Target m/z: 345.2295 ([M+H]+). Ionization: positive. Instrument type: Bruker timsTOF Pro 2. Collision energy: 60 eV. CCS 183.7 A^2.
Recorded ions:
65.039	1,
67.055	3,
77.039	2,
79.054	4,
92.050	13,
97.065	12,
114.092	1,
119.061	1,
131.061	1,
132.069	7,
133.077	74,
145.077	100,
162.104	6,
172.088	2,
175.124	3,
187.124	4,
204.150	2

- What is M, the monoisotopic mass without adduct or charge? 344.2212
- Precursor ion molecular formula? C19H29N4O2+
- What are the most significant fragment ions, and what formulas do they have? 187.124 C12H15N2+, 162.104 C9H12N3+, 145.077 C9H9N2+, 133.077 C8H9N2+, 132.069 C8H8N2+, 97.065 C6H9O+, 92.050 C6H6N+, 79.054 C6H7+
- Propose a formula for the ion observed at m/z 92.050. C6H6N+
- Product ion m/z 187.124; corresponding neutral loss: C7H14N2O2
- Molecular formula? C19H28N4O2
- double_bond_equivalents: 8
- What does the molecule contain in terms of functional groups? amide; primary amine; benzene ring; imidazole
- In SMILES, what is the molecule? CC(C)n1c(CCNC(=O)C(N)C2CCOCC2)nc2ccccc21
